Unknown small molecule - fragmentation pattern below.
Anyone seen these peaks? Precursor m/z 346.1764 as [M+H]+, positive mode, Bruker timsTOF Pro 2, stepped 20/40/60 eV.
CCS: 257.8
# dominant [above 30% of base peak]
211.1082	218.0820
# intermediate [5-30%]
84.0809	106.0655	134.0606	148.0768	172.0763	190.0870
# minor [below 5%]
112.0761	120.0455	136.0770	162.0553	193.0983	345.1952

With [M+H]+ as the ion type, we get M = 346.1764 - 1.0073 = 345.1691.
Only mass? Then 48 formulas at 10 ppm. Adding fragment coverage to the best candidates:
C18H23N3O4 +0.8 ppm, 99%
C11H23N9O2S -1.2 ppm, 97%
C11H20FN9O3 +5.2 ppm, 97%
C16H22F3N3O2 +7.9 ppm, 97%
Result: C18H23N3O4 (+0.8 ppm, RDBE 9). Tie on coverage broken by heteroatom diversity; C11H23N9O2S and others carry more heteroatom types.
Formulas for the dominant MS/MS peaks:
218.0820 C12H12NO3+, loss of C6H12N2O
211.1082 C10H15N2O3+, loss of C8H9NO
190.0870 C11H12NO2+, loss of C7H12N2O2
134.0606 C8H8NO+, loss of C10H16N2O3
84.0809 C5H10N+, loss of C13H14N2O4
Spectrum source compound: O=C(CCC(=O)N1CCOc2ccccc21)NC1CCCCNC1=O, C18H23N3O4.
